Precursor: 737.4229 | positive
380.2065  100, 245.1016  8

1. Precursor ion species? [2M+Na]+
2. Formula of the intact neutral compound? C19H27N5O2
3. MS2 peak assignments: 380.2065 C19H27N5NaO2+; 245.1016 C10H14N4NaO2+
4. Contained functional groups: urea; benzene ring
5. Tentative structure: Cc1ccccc1CN(C)C(=O)NCCCn1nc2n(c1=O)CCCC2
6. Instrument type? Bruker timsTOF Pro 2
7. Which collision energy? stepped 20/40/60 eV
8. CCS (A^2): 268.5
